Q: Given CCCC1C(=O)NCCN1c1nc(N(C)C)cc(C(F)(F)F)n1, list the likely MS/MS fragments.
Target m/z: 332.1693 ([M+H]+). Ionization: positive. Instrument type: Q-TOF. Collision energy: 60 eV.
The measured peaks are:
81.045:7 138.053:22 143.042:15 150.042:9 161.033:31 163.047:12 165.064:50 168.037:6 169.045:9 170.053:24 190.059:21 198.072:11 207.085:8 213.095:23 217.069:10 233.101:100
Ion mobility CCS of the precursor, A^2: 174.3
